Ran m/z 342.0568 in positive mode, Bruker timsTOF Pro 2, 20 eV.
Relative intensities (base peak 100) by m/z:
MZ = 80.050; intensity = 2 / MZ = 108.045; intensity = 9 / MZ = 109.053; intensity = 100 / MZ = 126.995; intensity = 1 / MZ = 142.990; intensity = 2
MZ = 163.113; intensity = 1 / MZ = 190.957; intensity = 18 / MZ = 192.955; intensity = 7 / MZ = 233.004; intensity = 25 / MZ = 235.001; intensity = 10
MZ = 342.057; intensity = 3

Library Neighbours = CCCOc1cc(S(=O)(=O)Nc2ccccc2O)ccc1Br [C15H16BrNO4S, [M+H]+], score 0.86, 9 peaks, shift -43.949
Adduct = [M+H]+
Formula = C15H16ClNO4S
Fragments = 233.004 C9H10ClO3S+; 190.957 C6H4ClO3S+; 109.053 C6H7NO+; 108.045 C6H6NO+
Groups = phenol; aniline nitrogen; sulfonamide; benzene ring; aryl chloride
Smiles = CCCOc1cc(S(=O)(=O)Nc2ccccc2O)ccc1Cl
Name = 4-chloro-N-(2-hydroxyphenyl)-3-propoxybenzene-1-sulfonamide
